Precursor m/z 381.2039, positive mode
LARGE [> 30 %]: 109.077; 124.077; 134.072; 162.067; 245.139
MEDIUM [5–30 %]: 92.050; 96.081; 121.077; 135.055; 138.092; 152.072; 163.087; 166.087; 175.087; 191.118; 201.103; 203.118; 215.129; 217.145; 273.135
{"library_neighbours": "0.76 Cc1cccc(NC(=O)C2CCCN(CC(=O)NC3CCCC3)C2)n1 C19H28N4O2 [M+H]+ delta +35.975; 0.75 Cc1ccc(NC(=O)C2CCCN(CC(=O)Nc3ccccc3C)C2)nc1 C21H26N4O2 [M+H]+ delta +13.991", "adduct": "[M+H]+", "candidate_formulas": "C11H26FN10O2P (+1.2 ppm), C20H24N6O2 (+1.4 ppm), C17H30F6S (-1.6 ppm); 63 CHNOPSFCl formulas within 10 ppm", "formula": "C20H24N6O2", "fragments": "134.072 C7H8N3+, 124.077 C7H10NO+, 109.077 C6H9N2+", "smiles": "Cc1cccnc1NC(=O)C1CCCN(Cc2cc(-c3cnn(C)c3)no2)C1", "instrument": "Bruker timsTOF Pro 2", "collision_energy": "40 eV", "ccs": "193.6"}
